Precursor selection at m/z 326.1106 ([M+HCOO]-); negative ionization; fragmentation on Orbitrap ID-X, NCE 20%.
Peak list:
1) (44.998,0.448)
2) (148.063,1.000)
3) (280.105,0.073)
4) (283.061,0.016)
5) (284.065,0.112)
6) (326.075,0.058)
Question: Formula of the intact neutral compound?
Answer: C11H15N5O4
Question: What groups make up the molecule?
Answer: alcohol; aniline nitrogen; imidazole; pyrimidine
Question: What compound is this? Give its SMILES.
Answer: Cc1nc(N)c2ncn(C3OC(CO)C(O)C3O)c2n1
Question: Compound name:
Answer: 2-Methyladenosine
